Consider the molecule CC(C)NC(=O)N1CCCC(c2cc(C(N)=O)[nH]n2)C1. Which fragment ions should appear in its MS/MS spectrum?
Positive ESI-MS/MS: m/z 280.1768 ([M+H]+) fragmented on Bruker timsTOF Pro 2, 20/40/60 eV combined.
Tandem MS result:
dominant [30-100%]: m/z 204.0775, 178.0983, 221.1039
intermediate [5-30%]: m/z 195.1245, 280.1763, 77.0388, 177.1015, 263.1507, 148.0764, 161.0715, 79.0545, 149.0724, 120.0811, 121.0768, 92.0510, 91.0546, 103.0544, 70.0653, 165.1029
